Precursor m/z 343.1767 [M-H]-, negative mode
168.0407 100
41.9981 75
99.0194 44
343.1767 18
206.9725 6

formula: C18H24N4O3
precursor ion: C18H23N4O3-
fragments: 168.0407 C6H6N3O3-, 99.0194 C3H3N2O2-, 41.9981 CNO-
smiles: O=C(NCCN1C(=O)CNC1=O)N1CCC(Cc2ccccc2)CC1
name: 4-benzyl-N-[2-(2,5-dioxoimidazolidin-1-yl)ethyl]piperidine-1-carboxamide
instrument: Orbitrap ID-X
collision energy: NCE 30
